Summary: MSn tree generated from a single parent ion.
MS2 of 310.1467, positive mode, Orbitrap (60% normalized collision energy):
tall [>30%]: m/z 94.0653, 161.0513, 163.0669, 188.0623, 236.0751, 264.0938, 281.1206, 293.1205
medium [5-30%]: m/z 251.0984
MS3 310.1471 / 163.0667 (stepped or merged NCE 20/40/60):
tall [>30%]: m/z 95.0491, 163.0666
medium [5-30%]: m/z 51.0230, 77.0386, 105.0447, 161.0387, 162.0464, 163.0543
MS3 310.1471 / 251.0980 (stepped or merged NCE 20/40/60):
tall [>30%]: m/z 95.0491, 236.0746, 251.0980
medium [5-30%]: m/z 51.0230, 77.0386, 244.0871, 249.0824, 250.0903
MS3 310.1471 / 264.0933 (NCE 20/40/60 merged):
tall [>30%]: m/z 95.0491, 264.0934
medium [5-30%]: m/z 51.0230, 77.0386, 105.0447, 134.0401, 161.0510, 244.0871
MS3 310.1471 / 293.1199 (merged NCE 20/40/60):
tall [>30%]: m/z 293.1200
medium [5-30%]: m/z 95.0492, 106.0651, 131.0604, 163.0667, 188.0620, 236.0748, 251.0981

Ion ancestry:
C17H17FN5+, minus CH5N3 gives C16H12FN2+
C17H17FN5+, minus CH6N2 gives C16H11FN3+
C17H17FN5+, minus H3N gives C17H14FN4+
What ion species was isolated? [M+H]+. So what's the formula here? C17H16FN5. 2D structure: NCc1ccc(Nc2ncc(F)c(Nc3ccccc3)n2)cc1.
